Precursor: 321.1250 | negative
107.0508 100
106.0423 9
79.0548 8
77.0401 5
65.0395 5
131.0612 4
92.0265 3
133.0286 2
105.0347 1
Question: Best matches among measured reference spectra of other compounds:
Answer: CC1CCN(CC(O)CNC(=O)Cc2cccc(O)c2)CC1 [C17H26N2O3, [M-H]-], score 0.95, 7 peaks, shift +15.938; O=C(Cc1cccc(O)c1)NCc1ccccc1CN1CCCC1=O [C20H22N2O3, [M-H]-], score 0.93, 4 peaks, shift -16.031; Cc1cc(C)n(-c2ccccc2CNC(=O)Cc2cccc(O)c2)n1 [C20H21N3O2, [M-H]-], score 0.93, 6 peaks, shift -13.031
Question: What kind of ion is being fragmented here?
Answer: [M-H]-
Question: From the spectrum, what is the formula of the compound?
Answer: C19H18N2O3
Question: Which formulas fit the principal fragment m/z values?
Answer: 107.0508 C7H7O-, 106.0423 C7H6O-, 79.0548 C6H7-, 77.0401 C6H5-, 65.0395 C5H5-
Question: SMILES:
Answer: Cc1coc(-c2ccc(C)c(NC(=O)Cc3cccc(O)c3)c2)n1
Question: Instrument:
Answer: Bruker timsTOF Pro 2
Question: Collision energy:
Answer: 60 eV
Question: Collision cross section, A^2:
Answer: 186.2
